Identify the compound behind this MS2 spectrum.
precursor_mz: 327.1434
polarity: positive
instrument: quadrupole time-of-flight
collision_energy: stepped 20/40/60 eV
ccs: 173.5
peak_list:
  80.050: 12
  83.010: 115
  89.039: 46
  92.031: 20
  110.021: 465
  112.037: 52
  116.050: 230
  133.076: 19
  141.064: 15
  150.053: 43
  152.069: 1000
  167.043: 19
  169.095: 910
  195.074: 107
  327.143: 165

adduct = [M+H]+
formula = C15H17F3N4O
smiles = N#Cc1cccc(CNC(=O)NC2CCN(CC(F)(F)F)C2)c1
